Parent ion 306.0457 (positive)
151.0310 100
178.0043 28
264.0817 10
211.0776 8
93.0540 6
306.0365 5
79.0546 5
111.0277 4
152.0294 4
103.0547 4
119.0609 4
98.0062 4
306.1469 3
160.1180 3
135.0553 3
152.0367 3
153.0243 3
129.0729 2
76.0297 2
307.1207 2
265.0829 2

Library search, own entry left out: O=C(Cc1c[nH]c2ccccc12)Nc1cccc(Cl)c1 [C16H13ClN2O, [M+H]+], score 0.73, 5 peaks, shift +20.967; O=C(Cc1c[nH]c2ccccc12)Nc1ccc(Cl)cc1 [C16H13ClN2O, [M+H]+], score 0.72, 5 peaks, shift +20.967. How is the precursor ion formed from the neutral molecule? [M+Na]+. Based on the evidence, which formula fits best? C10H13N5OS2. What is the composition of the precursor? C10H13N5NaOS2+. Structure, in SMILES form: CCc1nnc(NC(=O)N(C)Cc2cscn2)s1. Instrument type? Bruker timsTOF Pro 2. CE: 20/40/60 eV combined. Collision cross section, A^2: 170.7.
